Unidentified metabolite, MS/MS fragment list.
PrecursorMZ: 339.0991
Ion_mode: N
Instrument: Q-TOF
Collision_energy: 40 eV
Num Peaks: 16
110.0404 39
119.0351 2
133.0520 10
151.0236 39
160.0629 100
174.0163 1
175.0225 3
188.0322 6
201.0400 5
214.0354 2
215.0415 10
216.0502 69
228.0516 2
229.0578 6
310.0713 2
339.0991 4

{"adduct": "[M-H]-", "fragments": "216.0502 C7H5F3N5-; 160.0629 C7H6N5-; 110.0404 C6H5FN-", "formula": "C14H12F4N6", "rdbe": "10", "smiles": "Cc1cc(NCCc2ccc(F)cn2)n2nc(C(F)(F)F)nc2n1"}
